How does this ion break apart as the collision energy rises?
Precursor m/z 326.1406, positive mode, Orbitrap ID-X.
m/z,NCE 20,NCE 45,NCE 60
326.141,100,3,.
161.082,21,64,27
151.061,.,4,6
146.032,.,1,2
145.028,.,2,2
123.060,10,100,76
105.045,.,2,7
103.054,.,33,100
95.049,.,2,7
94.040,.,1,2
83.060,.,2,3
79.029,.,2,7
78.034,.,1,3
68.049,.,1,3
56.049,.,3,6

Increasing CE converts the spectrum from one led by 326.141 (C17H17FN5O+) to one led by 103.054 (C8H7+).
ADDUCT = [M+H]+
FORMULA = C17H16FN5O
SMILES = O=C(NCCc1ccc(F)cc1)c1ccc2nnc(C3CC3)n2n1
